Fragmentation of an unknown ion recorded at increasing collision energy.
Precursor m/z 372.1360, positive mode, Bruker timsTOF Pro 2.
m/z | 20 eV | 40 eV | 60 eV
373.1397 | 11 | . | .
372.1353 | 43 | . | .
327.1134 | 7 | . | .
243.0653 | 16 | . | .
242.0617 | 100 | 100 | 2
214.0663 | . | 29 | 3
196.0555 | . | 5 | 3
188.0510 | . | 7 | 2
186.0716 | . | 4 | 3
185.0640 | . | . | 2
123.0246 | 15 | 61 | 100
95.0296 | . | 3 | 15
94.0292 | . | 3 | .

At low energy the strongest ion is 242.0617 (C14H9FNO2+), but at high energy 123.0246 (C7H4FO+) outgrows it.
How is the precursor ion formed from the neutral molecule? [M+H]+
Peak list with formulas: 242.0617 C14H9FNO2+; 214.0663 C13H9FNO+; 123.0246 C7H4FO+; 95.0296 C6H4F+
Molecular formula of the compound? C19H18FN3O4
What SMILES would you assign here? NC(=O)C1CN(C(=O)c2cccc(NC(=O)c3ccc(F)cc3)c2)CCO1
